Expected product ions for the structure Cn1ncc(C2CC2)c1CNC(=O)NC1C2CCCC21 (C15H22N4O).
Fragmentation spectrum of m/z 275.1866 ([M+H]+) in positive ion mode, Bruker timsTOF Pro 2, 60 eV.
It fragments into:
No. | MZ | I
1 | 77.039 | 36
2 | 79.056 | 10
3 | 80.051 | 29
4 | 81.071 | 11
5 | 91.055 | 20
6 | 92.050 | 20
7 | 93.058 | 45
8 | 94.066 | 51
9 | 95.061 | 75
10 | 105.047 | 19
11 | 106.066 | 25
12 | 107.061 | 20
13 | 108.081 | 21
14 | 119.061 | 100
15 | 121.076 | 35
16 | 122.084 | 11
17 | 123.092 | 19
18 | 133.076 | 16
19 | 135.093 | 43
20 | 178.099 | 10
